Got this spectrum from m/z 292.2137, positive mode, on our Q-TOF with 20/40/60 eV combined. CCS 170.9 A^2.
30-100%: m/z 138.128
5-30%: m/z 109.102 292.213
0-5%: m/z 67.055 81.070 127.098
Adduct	[M+H]+
Candidate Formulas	C15H25N5O (+1.8 ppm), C15H33NS2 (+3.4 ppm), C14H29NO5 (+6.4 ppm); 7 CHNOPSFCl formulas within 10 ppm
Formula	C15H25N5O
Smiles	CCn1cc(CNC(=O)C2NCCC3CCCCC32)nn1
Name	N-[(1-ethyl-1H-1,2,3-triazol-4-yl)methyl]-decahydroisoquinoline-1-carboxamide
